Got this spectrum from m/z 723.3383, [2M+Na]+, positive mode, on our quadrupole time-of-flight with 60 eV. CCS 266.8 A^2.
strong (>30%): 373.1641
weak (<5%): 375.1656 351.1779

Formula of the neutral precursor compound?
C20H22N4O2
Give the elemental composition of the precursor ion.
C40H44N8NaO4+
Which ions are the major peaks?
373.1641 C20H22N4NaO2+
Total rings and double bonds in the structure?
12
